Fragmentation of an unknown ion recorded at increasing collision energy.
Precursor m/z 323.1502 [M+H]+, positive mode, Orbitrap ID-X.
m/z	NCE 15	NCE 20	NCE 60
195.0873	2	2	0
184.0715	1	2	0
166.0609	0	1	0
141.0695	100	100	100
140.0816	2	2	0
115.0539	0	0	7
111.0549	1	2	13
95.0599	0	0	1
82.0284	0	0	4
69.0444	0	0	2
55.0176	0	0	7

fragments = 141.0695 C11H9+, 111.0549 C5H7N2O+
formula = C18H18N4O2
smiles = Cc1noc(C2CN(C(=O)NCc3cccc4ccccc34)C2)n1
